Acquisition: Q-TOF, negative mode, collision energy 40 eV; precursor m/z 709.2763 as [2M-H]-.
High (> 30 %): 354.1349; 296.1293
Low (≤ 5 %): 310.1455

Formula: C20H21NO5
Groups: carboxylic acid; amide; benzene ring
Smiles: CN(C(=O)Cc1ccc2c(c1)CCCO2)c1ccc(OCC(=O)O)cc1
